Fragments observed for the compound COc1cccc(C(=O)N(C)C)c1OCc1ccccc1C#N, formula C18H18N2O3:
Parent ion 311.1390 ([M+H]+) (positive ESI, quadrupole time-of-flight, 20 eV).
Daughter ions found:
strong (>30%): 266.082
medium (5-30%): 116.050 195.090 311.140
weak (<5%): 150.032
